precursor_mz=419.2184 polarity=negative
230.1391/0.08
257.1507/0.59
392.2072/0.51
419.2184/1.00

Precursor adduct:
[M-H]-
Identify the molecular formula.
C23H28N6O2
Main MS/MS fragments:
392.2072 C22H26N5O2-; 257.1507 C13H17N6-; 230.1391 C12H16N5-
Neutral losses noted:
CHN (hydrogen cyanide) to 392.2072
Degree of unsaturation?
13
Any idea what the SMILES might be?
COc1ccc(CCC(=O)Nc2cnn(-c3ncncc3N3CCC(C)CC3)c2)cc1
Structure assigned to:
3-(4-METHOXYPHENYL)-N-{1-[5-(4-METHYLPIPERIDIN-1-YL)PYRIMIDIN-4-YL]-1H-PYRAZOL-4-YL}PROPANAMIDE
Instrument:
Orbitrap ID-X, MSn scans merged into one pseudo-MS2
Energy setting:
stepped or merged NCE 20/30/40/60
